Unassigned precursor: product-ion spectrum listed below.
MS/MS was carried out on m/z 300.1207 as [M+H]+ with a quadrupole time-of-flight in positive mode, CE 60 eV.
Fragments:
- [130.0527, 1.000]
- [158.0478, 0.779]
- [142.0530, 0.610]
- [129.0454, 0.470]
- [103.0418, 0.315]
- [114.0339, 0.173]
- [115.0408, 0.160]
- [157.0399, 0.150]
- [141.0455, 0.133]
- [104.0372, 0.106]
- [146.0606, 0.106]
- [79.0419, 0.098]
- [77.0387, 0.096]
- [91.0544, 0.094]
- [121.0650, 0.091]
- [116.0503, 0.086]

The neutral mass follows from [M+H]+ as 300.1207 - 1.0073 = 299.1134 Da.
Mass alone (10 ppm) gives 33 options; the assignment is C13H13N7O2, error +1.2 ppm, RDBE 11.
Main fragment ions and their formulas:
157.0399 C9H5N2O+, loss of C4H9N5O
142.0530 C9H6N2+, loss of C4H8N5O2
141.0455 C9H5N2+, loss of C4H9N5O2
130.0527 C8H6N2+, loss of C5H8N5O2
129.0454 C8H5N2+, loss of C5H9N5O2
Assign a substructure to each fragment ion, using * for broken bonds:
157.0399 *Oc1ccc(-n2ccc(*)n2)cc1
142.0530 *c1ccc(-n2ccc(*)n2)cc1
141.0455 *c1ccc(-n2ccc(*)n2)cc1
Our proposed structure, O=C(NCc1nnn[nH]1)c1ccn(-c2ccc(OC)cc2)n1, matches the formula C13H13N7O2.
